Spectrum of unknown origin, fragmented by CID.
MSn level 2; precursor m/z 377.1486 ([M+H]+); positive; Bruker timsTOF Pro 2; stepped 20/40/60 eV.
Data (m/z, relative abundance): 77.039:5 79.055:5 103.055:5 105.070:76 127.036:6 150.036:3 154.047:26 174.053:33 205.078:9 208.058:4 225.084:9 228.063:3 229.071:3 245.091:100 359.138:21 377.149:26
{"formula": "C20H19F3N2O2", "rdbe": "11", "groups": "amide, lactam, benzene ring, trifluoromethyl", "smiles": "CC(C(=O)NC1CCN(c2ccccc2C(F)(F)F)C1=O)c1ccccc1"}
